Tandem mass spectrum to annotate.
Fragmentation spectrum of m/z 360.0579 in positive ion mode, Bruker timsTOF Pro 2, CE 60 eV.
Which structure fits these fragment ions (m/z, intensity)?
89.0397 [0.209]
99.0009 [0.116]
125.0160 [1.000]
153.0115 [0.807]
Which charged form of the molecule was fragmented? [M+H]+. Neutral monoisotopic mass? 359.0495. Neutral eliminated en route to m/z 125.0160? C10H9N3O2S. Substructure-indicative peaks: 125.0160 = chlorobenzyl. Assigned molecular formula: C17H14ClN3O2S. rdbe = 12. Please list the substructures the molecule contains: amide; methoxy; benzene ring; aryl chloride. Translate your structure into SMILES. COc1cccc(-c2nsc(NC(=O)c3ccc(C)cc3Cl)n2)c1.
